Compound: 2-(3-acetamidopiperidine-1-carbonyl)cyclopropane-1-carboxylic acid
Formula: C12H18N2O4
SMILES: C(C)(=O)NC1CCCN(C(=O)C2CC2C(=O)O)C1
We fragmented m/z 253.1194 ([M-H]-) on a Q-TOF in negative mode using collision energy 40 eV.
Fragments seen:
short [up to 5%]: 123.0796 [C8H11O-],97.0660 [C6H9O-],123.0538,82.0668 [C5H8N-],106.0649 [C7H8N-]. medium [5 to 30%]: 98.0605 [C5H8NO-],165.1026 [C9H13N2O-],211.1075 [C10H15N2O3-],124.0763 [C7H10NO-],126.0915 [C7H12NO-],209.1295 [C11H17N2O2-],125.0709 [C6H9N2O-],151.0882 [C8H11N2O-],140.1091 [C8H14NO-],110.0618 [C6H8NO-]. tall [over 30%]: 84.0457 [C4H6NO-],141.1030 [C7H13N2O-],139.0874 [C7H11N2O-],167.1191 [C9H15N2O-],150.0920 [C9H12NO-].
